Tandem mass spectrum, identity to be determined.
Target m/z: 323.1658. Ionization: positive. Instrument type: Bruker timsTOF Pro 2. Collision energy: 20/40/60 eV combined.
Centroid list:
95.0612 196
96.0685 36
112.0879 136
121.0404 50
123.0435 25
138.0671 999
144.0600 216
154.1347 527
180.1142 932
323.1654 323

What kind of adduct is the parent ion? [M+H]+. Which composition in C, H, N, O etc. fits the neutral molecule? C14H22N6OS. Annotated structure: Cc1nn(C(C)C)c(C)c1NC(=O)Nc1nnc(C(C)C)s1. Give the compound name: 1-[3,5-dimethyl-1-(propan-2-yl)-1H-pyrazol-4-yl]-3-[5-(propan-2-yl)-1,3,4-thiadiazol-2-yl]urea.
